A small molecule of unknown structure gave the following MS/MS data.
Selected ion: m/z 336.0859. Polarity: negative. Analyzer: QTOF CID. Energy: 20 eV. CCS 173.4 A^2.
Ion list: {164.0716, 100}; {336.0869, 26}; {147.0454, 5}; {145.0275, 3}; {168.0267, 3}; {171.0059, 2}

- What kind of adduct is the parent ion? [M-H]-
- Formula, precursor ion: C17H13F3NO3-
- Lost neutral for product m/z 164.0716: C8H3F3O
- What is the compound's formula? C17H14F3NO3
- Annotated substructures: carboxylic acid; amide; benzene ring; aryl fluoride
- Top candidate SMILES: O=C(Cc1cc(F)c(F)cc1F)NC(Cc1ccccc1)C(=O)O
